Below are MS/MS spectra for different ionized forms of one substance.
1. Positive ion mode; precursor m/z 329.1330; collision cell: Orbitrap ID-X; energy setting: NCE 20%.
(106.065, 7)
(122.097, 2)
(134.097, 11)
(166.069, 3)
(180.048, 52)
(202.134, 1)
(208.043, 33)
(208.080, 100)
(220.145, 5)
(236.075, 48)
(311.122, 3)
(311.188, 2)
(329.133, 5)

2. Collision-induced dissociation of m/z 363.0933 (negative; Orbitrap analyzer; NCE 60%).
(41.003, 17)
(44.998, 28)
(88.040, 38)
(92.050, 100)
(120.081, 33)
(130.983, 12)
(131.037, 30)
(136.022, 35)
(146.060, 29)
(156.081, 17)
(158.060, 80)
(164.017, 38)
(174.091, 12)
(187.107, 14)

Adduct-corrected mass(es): 328.1257 from 329.1330 as [M+H]+, 328.1239 from 363.0933 as [M+Cl]-.
1. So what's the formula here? C18H20N2O2S
2. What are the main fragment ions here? from the [M+H]+ precursor, 236.075 C12H14NO2S+, 208.080 C11H14NOS+, 208.043 C10H10NO2S+, 180.048 C9H10NOS+, 134.097 C9H12N+
3. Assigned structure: Cc1ccc(NC(=O)CSCC(=O)Nc2ccccc2)c(C)c1
